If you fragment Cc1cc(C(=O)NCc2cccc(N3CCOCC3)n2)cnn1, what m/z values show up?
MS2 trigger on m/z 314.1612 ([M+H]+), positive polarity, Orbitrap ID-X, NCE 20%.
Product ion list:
[95.060, 4 C5H7N2+ / 123.055, 9 C6H7N2O+ / 177.103, 7 C10H13N2O+ / 192.113, 14 C10H14N3O+ / 220.109, 4 C11H14N3O2+ / 297.135, 2 C16H17N4O2+ / 314.162, 100 C16H20N5O2+]
